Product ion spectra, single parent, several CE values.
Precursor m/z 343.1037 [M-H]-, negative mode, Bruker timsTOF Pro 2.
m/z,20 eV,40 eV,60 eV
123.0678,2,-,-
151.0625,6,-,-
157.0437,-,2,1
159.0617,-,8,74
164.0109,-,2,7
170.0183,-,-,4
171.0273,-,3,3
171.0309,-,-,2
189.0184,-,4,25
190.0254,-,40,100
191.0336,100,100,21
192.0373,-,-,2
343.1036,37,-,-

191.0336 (C11H8FS-) is most intense at low collision energy but is overtaken by 190.0254 (C11H7FS-) at high collision energy.
{"fragments": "191.0336 C11H8FS-; 190.0254 C11H7FS-; 189.0184 C11H6FS-", "formula": "C17H17FN4OS", "smiles": "Cc1sc(C(=O)NCc2nnc(C)n2C)cc1-c1ccc(F)cc1"}
